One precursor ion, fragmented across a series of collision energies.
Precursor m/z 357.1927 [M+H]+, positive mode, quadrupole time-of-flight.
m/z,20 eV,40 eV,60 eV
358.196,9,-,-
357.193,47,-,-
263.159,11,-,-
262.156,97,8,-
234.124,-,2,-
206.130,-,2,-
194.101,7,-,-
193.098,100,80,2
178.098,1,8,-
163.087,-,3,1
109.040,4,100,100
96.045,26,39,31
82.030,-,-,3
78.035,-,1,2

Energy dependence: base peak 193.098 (C10H13N2O2+) at low CE -> 109.040 (C5H5N2O+) at high CE.
{"fragments": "262.156 C14H20N3O2+, 193.098 C10H13N2O2+, 109.040 C5H5N2O+, 96.045 C5H6NO+", "formula": "C19H24N4O3", "smiles": "Cc1c(C(=O)N2CCC(Oc3ccncc3)C2)cnn1C1CCOCC1", "name": "4-{[(3R)-1-[5-methyl-1-(oxan-4-yl)-1H-pyrazole-4-carbonyl]pyrrolidin-3-yl]oxy}pyridine"}
